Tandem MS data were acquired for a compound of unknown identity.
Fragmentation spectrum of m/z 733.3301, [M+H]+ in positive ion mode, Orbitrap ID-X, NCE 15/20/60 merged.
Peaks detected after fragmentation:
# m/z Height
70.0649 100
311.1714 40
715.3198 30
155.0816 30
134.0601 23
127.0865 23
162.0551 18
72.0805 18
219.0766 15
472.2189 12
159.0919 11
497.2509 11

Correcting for [M+H]+, the parent compound comes out at 733.3301 - 1.0073 = 732.3228 Da.
Neutral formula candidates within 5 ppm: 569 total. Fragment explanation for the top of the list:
C30H51F3N4O11S +0.1 ppm, 100%
C37H43ClF2N10O2 +0.2 ppm, 100%
C28H45F5N8O9 -0.2 ppm, 100%
C36H52N4O8S2 +0.2 ppm, 100%
C36H44N8O9 -0.4 ppm, 100%
Equal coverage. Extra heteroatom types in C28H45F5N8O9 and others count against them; C36H44N8O9 stands (-0.4 ppm, RDBE 19).
Observed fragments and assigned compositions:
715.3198 C36H43N8O8+, loss of water (H2O)
159.0919 C10H11N2+, loss of C26H34N6O9; tryptophan immonium
72.0805 C4H10N+, loss of C32H35N7O9; valine immonium
70.0649 C4H8N+, loss of C32H37N7O9; pyrrolinium (proline/pyrrolidine immonium)
Biosynthetic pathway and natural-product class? Amino acids and Peptides > Oligopeptides
Compound: C1CC2C(=O)NCC(=O)NC(C(C)C)C(=O)NCC(=O)NC(C(O)c3ccc(O)cc3)C(=O)NCC(=O)NC(Cc3c[nH]c4ccccc34)C(=O)N2C1; Formula: C36H44N8O9
